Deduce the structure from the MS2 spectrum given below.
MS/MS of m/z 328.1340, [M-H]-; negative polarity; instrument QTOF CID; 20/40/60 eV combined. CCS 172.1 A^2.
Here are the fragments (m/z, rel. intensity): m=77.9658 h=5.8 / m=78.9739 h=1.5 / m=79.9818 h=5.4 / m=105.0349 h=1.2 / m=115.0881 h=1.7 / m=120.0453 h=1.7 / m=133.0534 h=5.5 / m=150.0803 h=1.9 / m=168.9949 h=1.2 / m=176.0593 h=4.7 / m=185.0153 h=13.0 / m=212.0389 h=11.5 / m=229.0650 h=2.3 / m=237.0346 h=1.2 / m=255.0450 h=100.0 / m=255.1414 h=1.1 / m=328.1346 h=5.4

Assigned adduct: [M-H]-. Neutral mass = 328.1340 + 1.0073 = 329.1413 Da.
Of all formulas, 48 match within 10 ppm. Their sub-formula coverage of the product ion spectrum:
C14H23N3O4S +1.1 ppm, 100%
C13H21FN5O2P -1.3 ppm, 90%
C9H24ClN7O2S +3.7 ppm, 98%
C15H16FN7O +3.8 ppm, 90%
Tie-break: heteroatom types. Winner C14H23N3O4S (+1.1 ppm, RDBE 5); runner-up C9H24ClN7O2S needs more element kinds.
Diagnostic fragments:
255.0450 C10H11N2O4S-, loss of C4H11N
212.0389 C9H10NO3S-, loss of C5H12N2O
185.0153 C7H7NO3S-, loss of C7H15N2O
79.9818 H2NO2S-, loss of C14H20N2O2
77.9658 NO2S-, loss of C14H22N2O2
Suggested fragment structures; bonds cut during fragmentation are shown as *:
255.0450 *C(=O)NCCc1ccc(OC)c(S(N)(=O)=O)c1
212.0389 *CCc1ccc(OC)c(S(N)(=O)=O)c1
185.0153 *c1ccc(OC)c(S(N)(=O)=O)c1
79.9818 *S(N)(=O)=O
Identified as COc1ccc(CCNC(=O)NC(C)(C)C)cc1S(N)(=O)=O (molecular formula C14H23N3O4S).
